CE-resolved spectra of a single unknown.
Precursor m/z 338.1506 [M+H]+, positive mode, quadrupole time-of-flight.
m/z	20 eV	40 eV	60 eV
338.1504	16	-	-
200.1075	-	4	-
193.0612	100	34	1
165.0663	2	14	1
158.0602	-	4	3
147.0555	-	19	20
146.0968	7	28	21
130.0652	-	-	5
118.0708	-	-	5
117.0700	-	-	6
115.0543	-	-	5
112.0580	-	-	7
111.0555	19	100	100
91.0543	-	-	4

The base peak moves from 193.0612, C9H9N2O3+, at the lowest energy to 111.0555, C5H7N2O+, at the highest.
Major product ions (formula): 193.0612 C9H9N2O3+, 165.0663 C8H9N2O2+, 147.0555 C8H7N2O+, 146.0968 C10H12N+, 111.0555 C5H7N2O+
Formula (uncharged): C19H19N3O3
Name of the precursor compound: 1-(2,3-dihydro-1H-inden-5-yl)-N-(4-hydroxypyridin-3-yl)-5-oxopyrrolidine-3-carboxamide
Structural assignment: O=C(Nc1cnccc1O)C1CC(=O)N(c2ccc3c(c2)CCC3)C1
